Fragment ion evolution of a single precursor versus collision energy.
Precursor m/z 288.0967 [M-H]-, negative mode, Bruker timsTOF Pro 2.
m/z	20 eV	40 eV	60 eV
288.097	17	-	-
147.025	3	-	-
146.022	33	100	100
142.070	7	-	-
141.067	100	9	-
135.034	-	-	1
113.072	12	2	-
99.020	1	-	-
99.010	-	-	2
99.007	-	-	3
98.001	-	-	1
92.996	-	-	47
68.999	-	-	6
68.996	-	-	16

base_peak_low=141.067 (C6H9N2O2-); base_peak_high=146.022 (C6H3F3N-)
1. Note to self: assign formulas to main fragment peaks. 146.022 C6H3F3N-; 141.067 C6H9N2O2-; 113.072 C5H9N2O-; 68.996 CF3-
2. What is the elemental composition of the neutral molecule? C12H14F3N3O2
3. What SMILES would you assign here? CC(C)NC(=O)CNC(=O)c1cccnc1C(F)(F)F
4. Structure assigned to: N-(propan-2-yl)-2-{[2-(trifluoromethyl)pyridin-3-yl]formamido}acetamide
